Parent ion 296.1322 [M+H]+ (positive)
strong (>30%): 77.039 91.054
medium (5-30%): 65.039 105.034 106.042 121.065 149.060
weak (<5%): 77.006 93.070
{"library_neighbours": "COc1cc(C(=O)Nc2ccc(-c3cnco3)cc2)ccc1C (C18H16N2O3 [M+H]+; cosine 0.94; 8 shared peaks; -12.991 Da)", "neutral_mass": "295.1242", "formula": "C15H21NO3S", "diagnostic_ions": "105.034 = benzoyl, 77.039 = phenyl", "smiles": "c1c(C(=O)N2CCS(=O)C(C)(C)C2)ccc(C)c1OC", "instrument": "Bruker timsTOF Pro 2", "collision_energy": "60 eV", "ccs": "169.4"}
